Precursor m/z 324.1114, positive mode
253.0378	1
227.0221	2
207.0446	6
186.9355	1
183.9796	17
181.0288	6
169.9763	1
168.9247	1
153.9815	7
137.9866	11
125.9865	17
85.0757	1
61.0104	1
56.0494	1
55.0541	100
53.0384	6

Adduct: [M+H]+
Formula: C15H18ClN3O3
Fragments: 183.9796 C7H3ClNO3+, 153.9815 C7H3ClO2+, 137.9866 C7H3ClO+, 55.0541 C4H7+, 53.0384 C4H5+
Smiles: O=C(c1ccc([N+](=O)[O-])cc1Cl)N1CCN(CC2CC2)CC1
Instrument: Orbitrap ID-X
Collision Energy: 60% (normalized)
